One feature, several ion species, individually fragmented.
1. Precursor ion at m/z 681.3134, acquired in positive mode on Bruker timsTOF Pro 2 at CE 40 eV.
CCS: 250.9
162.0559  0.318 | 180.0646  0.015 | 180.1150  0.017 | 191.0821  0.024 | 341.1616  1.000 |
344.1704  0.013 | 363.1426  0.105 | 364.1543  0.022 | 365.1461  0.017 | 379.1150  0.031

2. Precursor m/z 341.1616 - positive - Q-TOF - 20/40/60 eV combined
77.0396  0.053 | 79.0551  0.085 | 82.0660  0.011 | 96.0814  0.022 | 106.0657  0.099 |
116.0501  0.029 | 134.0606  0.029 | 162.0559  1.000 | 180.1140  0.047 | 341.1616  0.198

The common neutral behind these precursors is 340.1531 from 681.3134 as [2M+H]+, 340.1543 from 341.1616 as [M+H]+.
Formula	C18H20N4O3
Fragments	from the [2M+H]+ precursor, 341.1616 C18H21N4O3+; 162.0559 C9H8NO2+
Smiles	Cc1nnc(C23CCC2CCN3C(=O)c2ccc(C3CC3)nc2O)o1
